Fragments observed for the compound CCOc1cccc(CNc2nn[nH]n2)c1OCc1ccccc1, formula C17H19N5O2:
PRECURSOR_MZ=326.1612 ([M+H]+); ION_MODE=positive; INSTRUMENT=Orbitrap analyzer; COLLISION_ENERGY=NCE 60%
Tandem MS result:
large (above 30% of base peak) | 91.0539 [C7H7+] / 123.0439
medium (5-30%) | 67.0539 / 95.0489 / 151.0753 [C9H11O2+]
small (below 5%) | 65.0383 / 79.0540 [C6H7+] / 123.0802 [C8H11O+] / 167.0856 [C13H11+]
